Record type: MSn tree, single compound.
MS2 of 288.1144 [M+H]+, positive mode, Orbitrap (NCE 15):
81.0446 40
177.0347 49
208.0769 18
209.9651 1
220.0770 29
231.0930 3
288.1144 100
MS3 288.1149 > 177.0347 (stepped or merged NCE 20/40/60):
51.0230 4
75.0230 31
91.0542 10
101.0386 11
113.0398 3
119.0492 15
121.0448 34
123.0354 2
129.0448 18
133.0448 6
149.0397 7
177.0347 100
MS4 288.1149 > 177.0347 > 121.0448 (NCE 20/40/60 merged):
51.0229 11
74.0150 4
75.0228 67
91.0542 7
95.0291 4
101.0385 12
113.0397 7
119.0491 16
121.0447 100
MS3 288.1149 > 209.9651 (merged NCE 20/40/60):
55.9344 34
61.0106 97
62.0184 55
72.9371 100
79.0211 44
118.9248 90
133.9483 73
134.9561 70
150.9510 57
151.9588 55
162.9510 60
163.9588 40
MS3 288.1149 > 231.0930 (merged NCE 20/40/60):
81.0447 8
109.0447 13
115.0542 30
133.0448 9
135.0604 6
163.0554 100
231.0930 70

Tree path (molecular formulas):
C15H15FN3O2+ -(C5H9N3)-> C10H6FO2+ -(C2O2)-> C8H6F+
C15H15FN3O2+ -(C2H3NO)-> C13H12FN2O+
- What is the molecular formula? C15H14FN3O2
- 2D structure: Cc1c(C(=O)N(C)Cc2cn[nH]c2)oc2ccc(F)cc12
